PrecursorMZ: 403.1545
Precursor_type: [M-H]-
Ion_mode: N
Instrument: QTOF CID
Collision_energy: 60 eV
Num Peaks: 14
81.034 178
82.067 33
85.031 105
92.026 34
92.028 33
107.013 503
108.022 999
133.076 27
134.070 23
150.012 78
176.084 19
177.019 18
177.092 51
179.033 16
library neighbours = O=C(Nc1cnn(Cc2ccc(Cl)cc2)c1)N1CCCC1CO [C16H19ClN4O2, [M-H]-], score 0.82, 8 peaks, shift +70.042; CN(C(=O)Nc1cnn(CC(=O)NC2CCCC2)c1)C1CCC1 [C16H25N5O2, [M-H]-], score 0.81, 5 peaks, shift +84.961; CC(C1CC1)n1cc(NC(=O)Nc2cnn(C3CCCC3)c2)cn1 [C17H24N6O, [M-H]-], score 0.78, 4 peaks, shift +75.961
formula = C20H25ClN4O3
fragments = 92.026 C4H2N3-, 85.031 C4H5O2-, 81.034 C5H5O-
smiles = CC1(C)CN(C(=O)Nc2cnn(Cc3ccc(Cl)cc3)c2)CC2(CCOC2)O1
name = N-{1-[(4-chlorophenyl)methyl]-1H-pyrazol-4-yl}-7,7-dimethyl-2,6-dioxa-9-azaspiro[4.5]decane-9-carboxamide
